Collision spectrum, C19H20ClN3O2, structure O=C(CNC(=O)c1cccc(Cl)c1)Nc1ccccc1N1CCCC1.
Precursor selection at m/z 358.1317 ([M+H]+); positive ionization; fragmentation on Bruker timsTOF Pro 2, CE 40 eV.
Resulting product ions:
m/z: 111.0000,121.0764,138.9949,161.1078,163.1233,168.0217,173.1071,182.0370
rel_int: 0.08,0.07,1.00,0.09,0.36,0.04,0.05,0.08
ann: C6H4Cl+,C7H9N2+,C7H4ClO+,C10H13N2+,C10H15N2+,C8H7ClNO+,C11H13N2+,-
